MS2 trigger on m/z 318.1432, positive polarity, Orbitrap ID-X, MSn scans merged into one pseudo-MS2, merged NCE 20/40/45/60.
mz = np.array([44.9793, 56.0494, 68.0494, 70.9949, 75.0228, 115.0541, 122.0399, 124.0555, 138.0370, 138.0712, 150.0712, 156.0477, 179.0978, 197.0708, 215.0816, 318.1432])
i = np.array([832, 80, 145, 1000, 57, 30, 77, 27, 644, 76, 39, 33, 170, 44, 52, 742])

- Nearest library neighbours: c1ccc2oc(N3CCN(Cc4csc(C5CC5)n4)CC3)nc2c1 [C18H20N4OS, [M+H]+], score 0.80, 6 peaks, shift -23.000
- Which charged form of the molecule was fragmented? [M+H]+
- From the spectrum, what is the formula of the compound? C17H20FN3S
- Output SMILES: Fc1ccccc1N1CCN(Cc2csc(C3CC3)n2)CC1
